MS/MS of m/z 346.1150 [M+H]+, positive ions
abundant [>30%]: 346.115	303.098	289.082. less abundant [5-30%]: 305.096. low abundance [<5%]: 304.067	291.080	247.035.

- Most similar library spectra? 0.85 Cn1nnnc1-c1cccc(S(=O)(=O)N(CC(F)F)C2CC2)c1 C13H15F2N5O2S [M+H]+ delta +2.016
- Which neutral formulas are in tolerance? C13H17F2N5O2S (+1.8 ppm), C14H26Cl2FNOS (-5.5 ppm), C8H15F4N9S (-8.7 ppm), C17H19ClF3NO (-8.7 ppm); 75 CHNOPSFCl formulas within 10 ppm
- What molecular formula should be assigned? C13H17F2N5O2S
- Identify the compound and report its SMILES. CCCN(CC(F)F)S(=O)(=O)c1cccc(-c2nnnn2C)c1
- MS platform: Bruker timsTOF Pro 2
- Which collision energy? 20 eV
- Collision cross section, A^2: 175.6
